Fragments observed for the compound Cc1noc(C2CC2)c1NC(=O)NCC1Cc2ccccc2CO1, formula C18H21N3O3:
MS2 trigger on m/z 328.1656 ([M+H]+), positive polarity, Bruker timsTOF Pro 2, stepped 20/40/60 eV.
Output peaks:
328.1661:25 [C18H22N3O3+]|164.1077:100 [C10H14NO+]|146.0972:63 [C10H12N+]|139.0875:39 [C7H11N2O+]|129.0707:40 [C10H9+]|117.0708:46 [C9H9+]|105.0708:31 [C8H9+]|98.0610:58 [C5H8NO+]
CCS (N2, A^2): 181.7
